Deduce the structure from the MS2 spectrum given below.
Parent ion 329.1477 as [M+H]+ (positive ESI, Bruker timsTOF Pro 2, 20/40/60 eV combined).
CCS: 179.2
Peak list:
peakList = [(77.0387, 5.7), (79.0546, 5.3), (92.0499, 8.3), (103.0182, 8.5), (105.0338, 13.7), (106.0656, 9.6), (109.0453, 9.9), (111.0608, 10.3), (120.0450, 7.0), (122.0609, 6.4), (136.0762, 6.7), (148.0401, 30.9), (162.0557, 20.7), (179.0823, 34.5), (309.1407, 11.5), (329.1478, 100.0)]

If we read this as [M+H]+, the neutral should be 329.1477 - 1.0073 = 328.1404 Da.
Formula: C16H19F3N2O2, +1.7 ppm, RDBE 7 (one of 50 candidates at 10 ppm).
Consistent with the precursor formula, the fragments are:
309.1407 C16H19F2N2O2+, loss of hydrogen fluoride (FH)
179.0823 C9H11N2O2+, loss of C7H9F3
162.0557 C9H8NO2+, loss of C7H12F3N
148.0401 C8H6NO2+, loss of C8H14F3N
105.0338 C7H5O+, loss of C9H15F3N2O; benzoyl
Structural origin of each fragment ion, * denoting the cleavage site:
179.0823 *NC(=O)c1cccc(C(=O)NC)c1
162.0557 *C(=O)c1cccc(C(=O)NC)c1
Result: N1-methyl-N3-[1-(trifluoromethyl)cyclohexyl]benzene-1,3-dicarboxamide | C16H19F3N2O2 | CNC(=O)c1cccc(C(=O)NC2(C(F)(F)F)CCCCC2)c1
